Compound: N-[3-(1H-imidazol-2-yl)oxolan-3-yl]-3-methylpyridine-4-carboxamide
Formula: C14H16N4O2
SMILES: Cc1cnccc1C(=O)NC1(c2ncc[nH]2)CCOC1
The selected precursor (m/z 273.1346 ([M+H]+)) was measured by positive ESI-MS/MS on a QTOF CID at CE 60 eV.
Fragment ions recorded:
|peak_mz|rel_int|
|-----|-----|
|69.046|7|
|78.035|19|
|80.050|13|
|81.046|64|
|82.054|20|
|82.066|5|
|92.051|75|
|94.066|19|
|95.062|33|
|106.053|7|
|107.061|100|
|108.069|45|
|109.040|23|
|109.077|100|
|119.061|27|
|120.045|19|
|137.072|40|
